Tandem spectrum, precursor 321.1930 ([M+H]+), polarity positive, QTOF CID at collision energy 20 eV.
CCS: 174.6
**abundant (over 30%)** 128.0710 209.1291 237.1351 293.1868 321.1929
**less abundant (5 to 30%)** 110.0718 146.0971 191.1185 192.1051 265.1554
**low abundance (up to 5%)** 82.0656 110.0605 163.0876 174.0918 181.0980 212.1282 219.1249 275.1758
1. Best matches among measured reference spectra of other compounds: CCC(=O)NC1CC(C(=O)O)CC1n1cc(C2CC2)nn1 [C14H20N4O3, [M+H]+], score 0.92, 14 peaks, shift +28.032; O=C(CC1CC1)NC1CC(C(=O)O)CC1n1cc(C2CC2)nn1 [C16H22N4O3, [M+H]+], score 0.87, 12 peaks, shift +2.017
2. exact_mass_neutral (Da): 320.1848
3. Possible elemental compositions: C13H25FN4O4 (-0.8 ppm), C16H24N4O3 (+2.8 ppm), C16H24F4N2 (-5.7 ppm), C11H24F4N4O2 (+6.8 ppm), C11H22F2N8O (-8.6 ppm); 19 CHNOPSFCl formulas within 10 ppm
4. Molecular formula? C16H24N4O3
5. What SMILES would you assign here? CC(C)CC(=O)NC1CC(C(=O)O)CC1n1cc(C2CC2)nn1
